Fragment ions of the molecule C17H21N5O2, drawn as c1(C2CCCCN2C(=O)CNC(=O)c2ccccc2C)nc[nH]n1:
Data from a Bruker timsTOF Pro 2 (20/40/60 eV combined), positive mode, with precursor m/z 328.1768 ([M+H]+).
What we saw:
strong (>30%): 84.081 91.055 119.050 153.114
weak (<5%): 70.040 176.071 193.110 328.178
